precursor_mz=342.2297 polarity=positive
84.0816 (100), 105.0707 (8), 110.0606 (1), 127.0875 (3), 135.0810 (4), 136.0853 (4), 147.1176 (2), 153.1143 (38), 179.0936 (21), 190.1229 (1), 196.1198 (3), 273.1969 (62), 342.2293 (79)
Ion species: [M+H]+. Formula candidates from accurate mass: C11H29ClFN9 (+1.7 ppm), C19H27N5O (+2.5 ppm), C18H32ClN3O (-2.8 ppm), C14H27F4N5 (+6.3 ppm), C18H31NO5 (+6.4 ppm); 17 CHNOPSFCl formulas within 10 ppm. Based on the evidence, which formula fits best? C19H27N5O. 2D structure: Cc1ccc(C(C)(C)CNC(=O)N2CCCC(n3cncn3)C2)cc1. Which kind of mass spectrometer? Bruker timsTOF Pro 2. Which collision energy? 20/40/60 eV combined. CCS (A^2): 177.0.
